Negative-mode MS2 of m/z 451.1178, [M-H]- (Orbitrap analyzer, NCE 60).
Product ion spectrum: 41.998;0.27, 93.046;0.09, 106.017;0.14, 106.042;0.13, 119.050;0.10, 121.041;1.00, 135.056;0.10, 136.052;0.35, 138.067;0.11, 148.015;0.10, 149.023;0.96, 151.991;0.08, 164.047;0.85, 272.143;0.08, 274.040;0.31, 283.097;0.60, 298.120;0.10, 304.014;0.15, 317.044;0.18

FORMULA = C23H21ClN4O4
SMILES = c1cc(-n2c(=O)[nH]c3c(C(=O)NCCc4ccccc4OC)cn(C)c3c2=O)ccc1Cl
